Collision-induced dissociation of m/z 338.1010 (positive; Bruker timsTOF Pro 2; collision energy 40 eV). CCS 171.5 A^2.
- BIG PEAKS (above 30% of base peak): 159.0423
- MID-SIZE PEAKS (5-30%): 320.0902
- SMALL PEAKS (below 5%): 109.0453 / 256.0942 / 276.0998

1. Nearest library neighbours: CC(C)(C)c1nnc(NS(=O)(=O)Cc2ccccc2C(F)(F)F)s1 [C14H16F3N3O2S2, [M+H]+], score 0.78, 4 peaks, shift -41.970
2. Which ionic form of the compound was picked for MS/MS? [M+H]+
3. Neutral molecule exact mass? 337.0926
4. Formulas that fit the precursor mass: C14H24ClNO2S2 (+0.1 ppm), C17H14F3NO3 (+3.4 ppm), C9H19ClF3N5OS (-4.1 ppm), C10H17FN5O5P (-4.2 ppm), C12H17F2N3O4S (+8.7 ppm); 81 CHNOPSFCl formulas within 10 ppm
5. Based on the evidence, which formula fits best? C17H14F3NO3
6. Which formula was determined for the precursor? C17H15F3NO3+
7. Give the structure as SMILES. O=C(OCc1cccc(C(F)(F)F)c1)c1cc2c([nH]c1=O)CCC2
